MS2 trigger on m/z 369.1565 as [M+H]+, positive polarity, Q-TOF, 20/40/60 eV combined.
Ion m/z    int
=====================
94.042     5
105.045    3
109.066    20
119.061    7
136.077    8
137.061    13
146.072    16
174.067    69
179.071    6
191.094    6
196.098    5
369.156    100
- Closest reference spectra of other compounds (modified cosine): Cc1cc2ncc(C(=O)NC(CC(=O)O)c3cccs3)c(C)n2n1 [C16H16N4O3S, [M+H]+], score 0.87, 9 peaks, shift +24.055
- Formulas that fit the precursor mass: C19H26ClFN2S (+0.8 ppm), C9H24ClF3N8S (+1.9 ppm), C19H20N4O4 (+2.1 ppm); 84 CHNOPSFCl formulas within 10 ppm
- Elemental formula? C19H20N4O4
- Peak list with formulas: 174.067 C9H8N3O+; 146.072 C8H8N3+; 137.061 C8H9O2+; 136.077 C8H10NO+; 109.066 C7H9O+
- Elucidated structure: COc1cccc(C(CC(=O)O)NC(=O)c2cnc3cc(C)nn3c2C)c1
